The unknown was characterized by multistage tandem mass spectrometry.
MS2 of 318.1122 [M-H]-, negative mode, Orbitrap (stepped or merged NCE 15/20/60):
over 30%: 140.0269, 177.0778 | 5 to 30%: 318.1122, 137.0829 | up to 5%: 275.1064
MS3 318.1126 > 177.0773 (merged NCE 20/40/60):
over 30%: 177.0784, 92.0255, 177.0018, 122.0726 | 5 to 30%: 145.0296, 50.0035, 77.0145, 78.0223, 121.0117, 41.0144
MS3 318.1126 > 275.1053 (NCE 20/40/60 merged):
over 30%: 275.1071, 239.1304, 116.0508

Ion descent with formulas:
C15H17ClN5O- -(C7H8ClN)-> C8H9N4O-
C15H17ClN5O- -(CHNO)-> C14H16ClN4-
Q: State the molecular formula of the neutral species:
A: C15H18ClN5O
Q: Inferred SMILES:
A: Cc1ccc(NC(=O)NCc2ccnc(N(C)C)n2)cc1Cl
